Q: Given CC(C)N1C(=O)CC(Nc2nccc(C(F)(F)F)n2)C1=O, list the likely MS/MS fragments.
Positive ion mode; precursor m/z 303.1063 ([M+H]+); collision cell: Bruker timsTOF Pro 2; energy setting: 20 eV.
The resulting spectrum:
"98.0244","6.9"
"112.0761","2.2"
"140.0714","9.9"
"164.0437","8.4"
"190.0593","100.0"
"216.0384","7.7"
"233.0650","3.6"
"261.0603","2.3"
"261.0963","4.2"
"275.1118","19.8"
"303.1069","30.5"
CCS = 166.1
